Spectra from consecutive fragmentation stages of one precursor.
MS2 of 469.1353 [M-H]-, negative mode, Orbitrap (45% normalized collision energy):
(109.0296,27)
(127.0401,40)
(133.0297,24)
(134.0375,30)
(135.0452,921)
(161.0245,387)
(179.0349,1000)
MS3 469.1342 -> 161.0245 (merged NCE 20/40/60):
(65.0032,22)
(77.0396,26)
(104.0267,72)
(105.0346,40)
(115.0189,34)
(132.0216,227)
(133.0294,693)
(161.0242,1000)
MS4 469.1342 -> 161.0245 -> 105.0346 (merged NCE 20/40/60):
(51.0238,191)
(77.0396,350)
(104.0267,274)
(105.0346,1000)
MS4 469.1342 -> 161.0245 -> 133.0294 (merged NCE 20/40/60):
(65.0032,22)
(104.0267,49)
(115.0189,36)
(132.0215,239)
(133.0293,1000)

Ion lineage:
C21H25O12- -(C12H20O9)-> C9H5O3- -(C2O2)-> C7H5O-
C21H25O12- -(C12H20O9)-> C9H5O3- -(CO)-> C8H5O2-
Formula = C21H26O12
Smiles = C1=CC(OC2OC(CO)C(O)C(O)C2O)C(O)C(OC(=O)C=Cc2ccc(O)c(O)c2)C1O
